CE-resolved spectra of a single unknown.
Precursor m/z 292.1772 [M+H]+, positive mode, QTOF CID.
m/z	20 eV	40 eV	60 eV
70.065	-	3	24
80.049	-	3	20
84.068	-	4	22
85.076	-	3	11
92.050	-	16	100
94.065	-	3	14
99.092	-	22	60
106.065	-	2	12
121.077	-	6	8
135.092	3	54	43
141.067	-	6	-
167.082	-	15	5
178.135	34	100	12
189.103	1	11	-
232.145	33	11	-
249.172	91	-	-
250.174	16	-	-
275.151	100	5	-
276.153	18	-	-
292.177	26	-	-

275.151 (C14H19N4O2+) is most intense at low collision energy but is overtaken by 92.050 (C6H6N+) at high collision energy.
1. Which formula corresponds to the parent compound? C14H21N5O2
2. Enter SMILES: C(CNC(N)=O)C(=O)N1CCN(Cc2ccccn2)CC1
